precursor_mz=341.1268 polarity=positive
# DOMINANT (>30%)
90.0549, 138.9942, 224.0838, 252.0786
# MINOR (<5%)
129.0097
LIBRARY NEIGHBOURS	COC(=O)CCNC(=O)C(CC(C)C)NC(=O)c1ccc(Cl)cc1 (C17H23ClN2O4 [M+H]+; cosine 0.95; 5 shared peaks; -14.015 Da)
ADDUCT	[M+H]+
FORMULA	C16H21ClN2O4
PRECURSOR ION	C16H22ClN2O4+
FRAGMENTS	252.0786 C13H15ClNO2+; 224.0838 C12H15ClNO+; 138.9942 C7H4ClO+; 90.0549 C3H8NO2+
SMILES	CC(C)CC(NC(=O)c1ccc(Cl)cc1)C(=O)NCCC(=O)O
INSTRUMENT	Orbitrap ID-X
COLLISION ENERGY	stepped or merged NCE 15/20/60
